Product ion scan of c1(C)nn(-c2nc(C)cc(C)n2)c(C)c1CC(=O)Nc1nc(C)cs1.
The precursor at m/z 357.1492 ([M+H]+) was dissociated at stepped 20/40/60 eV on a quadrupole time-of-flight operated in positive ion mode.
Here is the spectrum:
strong (>30%): 243.125 [C13H15N4O+]
medium (5-30%): 107.060 [C6H7N2+] 174.103 215.129 [C12H15N4+] 357.150 [C17H21N6OS+]
weak (<5%): 115.033 [C4H7N2S+] 172.094 188.119 198.103 [C12H12N3+] 199.099 [C11H11N4+] 200.104
Collision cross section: 192.2
